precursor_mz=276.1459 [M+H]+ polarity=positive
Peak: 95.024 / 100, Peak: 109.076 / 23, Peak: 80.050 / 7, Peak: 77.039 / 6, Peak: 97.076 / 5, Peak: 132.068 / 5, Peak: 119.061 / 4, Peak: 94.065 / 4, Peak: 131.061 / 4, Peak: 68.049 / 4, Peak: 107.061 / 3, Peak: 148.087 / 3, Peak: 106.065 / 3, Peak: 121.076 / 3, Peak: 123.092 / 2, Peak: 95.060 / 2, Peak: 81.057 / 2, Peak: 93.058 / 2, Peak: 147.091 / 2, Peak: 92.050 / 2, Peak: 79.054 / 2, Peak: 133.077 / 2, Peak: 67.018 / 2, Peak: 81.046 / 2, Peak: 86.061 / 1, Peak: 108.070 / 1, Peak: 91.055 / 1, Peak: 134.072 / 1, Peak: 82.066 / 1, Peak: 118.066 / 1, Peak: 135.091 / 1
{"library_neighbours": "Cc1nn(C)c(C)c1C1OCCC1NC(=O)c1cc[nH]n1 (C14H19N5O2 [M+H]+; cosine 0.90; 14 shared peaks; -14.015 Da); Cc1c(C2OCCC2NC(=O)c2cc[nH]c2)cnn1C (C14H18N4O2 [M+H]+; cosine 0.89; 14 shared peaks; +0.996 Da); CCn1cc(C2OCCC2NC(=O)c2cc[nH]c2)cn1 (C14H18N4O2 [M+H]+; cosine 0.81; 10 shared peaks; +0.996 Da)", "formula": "C13H17N5O2", "fragments": "109.076 C6H9N2+; 95.024 C4H3N2O+; 80.050 C5H6N+", "rdbe": "8", "smiles": "Cc1nn(C)cc1C1OCCC1NC(=O)c1cc[nH]n1", "instrument": "Bruker timsTOF Pro 2", "collision_energy": "60 eV", "ccs": "164.6"}
